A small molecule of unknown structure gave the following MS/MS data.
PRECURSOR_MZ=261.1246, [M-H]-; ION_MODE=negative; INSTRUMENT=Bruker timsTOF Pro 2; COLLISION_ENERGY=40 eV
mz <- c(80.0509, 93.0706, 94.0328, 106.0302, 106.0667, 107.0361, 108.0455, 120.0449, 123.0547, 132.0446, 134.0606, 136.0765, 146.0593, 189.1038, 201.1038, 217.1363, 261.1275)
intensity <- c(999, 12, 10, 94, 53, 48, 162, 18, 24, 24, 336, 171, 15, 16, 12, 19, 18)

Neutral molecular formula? C14H18N2O3
What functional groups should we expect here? carboxylic acid, amide, piperidine
Deduced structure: Cn1cccc1C(=O)N1CCC2(CC1)CC2C(=O)O
